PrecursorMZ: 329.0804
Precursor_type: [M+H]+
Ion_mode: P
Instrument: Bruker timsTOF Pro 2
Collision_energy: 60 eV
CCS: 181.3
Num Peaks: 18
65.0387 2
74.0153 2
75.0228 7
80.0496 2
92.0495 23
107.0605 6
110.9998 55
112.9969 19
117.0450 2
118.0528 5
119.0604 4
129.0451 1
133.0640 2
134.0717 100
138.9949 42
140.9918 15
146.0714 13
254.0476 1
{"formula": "C16H13ClN4O2", "smiles": "O=C(CNC(=O)c1cccc(Cl)c1)Nc1nc2ccccc2[nH]1"}
